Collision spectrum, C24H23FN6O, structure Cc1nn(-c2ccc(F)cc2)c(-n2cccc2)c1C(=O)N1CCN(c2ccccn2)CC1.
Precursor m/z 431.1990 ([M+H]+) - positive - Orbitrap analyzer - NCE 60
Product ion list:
dominant (> 30 %):
268.0881
intermediate (5–30 %):
107.0598, 199.0661, 202.0771, 225.0695, 240.0927
minor (≤ 5 %):
118.0283, 119.0599, 172.0552, 213.0820, 223.0668, 239.0852
